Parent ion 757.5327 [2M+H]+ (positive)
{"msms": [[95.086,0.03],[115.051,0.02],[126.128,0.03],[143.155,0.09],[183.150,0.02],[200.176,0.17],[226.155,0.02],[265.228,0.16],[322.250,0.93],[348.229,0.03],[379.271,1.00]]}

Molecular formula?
C20H34N4O3
Structure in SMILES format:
C1(C(=O)NCC2CCC(CNC(=O)CNC(=O)NC)CC2)CCC2CC2C1
MS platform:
Bruker timsTOF Pro 2
Which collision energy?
20/40/60 eV combined
Collision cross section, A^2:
271.9
